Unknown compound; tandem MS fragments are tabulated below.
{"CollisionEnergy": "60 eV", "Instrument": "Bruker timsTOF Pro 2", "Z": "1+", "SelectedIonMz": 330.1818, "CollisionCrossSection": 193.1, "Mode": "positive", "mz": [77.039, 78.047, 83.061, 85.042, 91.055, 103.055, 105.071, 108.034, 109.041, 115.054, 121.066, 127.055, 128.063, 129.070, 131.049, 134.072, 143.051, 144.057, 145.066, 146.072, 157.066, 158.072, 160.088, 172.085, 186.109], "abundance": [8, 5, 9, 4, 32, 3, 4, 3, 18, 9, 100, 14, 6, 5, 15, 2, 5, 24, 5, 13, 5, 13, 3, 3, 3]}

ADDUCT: [M+H]+
FORMULA: C18H23N3O3
SMILES: O(C)c1ccc(C(NC(=O)c2cn[nH]c2C)C2CCOCC2)cc1
